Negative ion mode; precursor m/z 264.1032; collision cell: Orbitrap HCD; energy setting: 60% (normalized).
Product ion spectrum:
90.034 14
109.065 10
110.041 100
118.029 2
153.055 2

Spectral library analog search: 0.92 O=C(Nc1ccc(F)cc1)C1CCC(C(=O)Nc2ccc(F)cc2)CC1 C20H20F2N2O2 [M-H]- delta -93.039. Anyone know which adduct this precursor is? [M-H]-. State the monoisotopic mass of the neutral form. 265.1114. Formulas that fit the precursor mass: C10H15N7S (-1.8 ppm), C7H13F2N7O2 (+2.3 ppm), C11H21Cl2N3 (-2.9 ppm), C14H16FNO3 (-3.6 ppm), C12H16ClN5 (+4.0 ppm); 11 CHNOPSFCl formulas within 5 ppm. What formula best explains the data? C14H16FNO3. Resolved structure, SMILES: O=C(O)C1CCCCC1C(=O)Nc1ccccc1F.
